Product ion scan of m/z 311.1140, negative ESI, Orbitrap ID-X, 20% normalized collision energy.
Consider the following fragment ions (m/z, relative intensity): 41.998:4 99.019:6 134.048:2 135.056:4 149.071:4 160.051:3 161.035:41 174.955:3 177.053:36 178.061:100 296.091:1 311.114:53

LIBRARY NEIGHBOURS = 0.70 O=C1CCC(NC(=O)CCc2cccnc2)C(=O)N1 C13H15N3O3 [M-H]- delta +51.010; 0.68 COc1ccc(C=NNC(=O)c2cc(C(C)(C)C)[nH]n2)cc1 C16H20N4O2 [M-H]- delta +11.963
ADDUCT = [M-H]-
CANDIDATE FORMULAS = C10H17N8O2P (+0.2 ppm), C16H24O2S2 (-1.6 ppm), C8H17F5N4O3 (-2.6 ppm), C16H16N4O3 (-3.1 ppm); 21 CHNOPSFCl formulas within 5 ppm
FORMULA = C16H16N4O3
DIAGNOSTIC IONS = 41.998 = cyanate
NAME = N-{2-[2-(4-methoxybenzylidene)hydrazino]-2-oxoethyl}isonicotinamide
SMILES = COc1ccc(C=NNC(=O)CNC(=O)c2ccncc2)cc1
